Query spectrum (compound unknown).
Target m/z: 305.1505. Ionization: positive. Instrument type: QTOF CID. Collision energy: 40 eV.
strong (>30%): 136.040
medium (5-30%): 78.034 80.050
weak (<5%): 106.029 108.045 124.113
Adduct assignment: [M+H]+
The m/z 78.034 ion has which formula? C5H4N+
If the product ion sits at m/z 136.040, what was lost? C9H15NO2
Q: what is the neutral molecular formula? C16H20N2O4
Tentative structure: COc1ncccc1C(=O)N1C(C(=O)O)CC2CCCCC21
